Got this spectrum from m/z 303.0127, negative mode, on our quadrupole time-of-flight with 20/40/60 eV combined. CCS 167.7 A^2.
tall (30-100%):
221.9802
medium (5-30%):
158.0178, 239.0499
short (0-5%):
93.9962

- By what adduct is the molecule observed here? [M-H]-
- Best-fit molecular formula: C10H10ClFN4O2S
- Which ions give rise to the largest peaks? 221.9802 C7H6ClFNO2S-
- Double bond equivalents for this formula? 7
- Any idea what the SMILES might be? CN(Cc1nnc[nH]1)S(=O)(=O)c1cc(F)cc(Cl)c1
- Name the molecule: 3-chloro-5-fluoro-N-methyl-N-[(4H-1,2,4-triazol-3-yl)methyl]benzene-1-sulfonamide
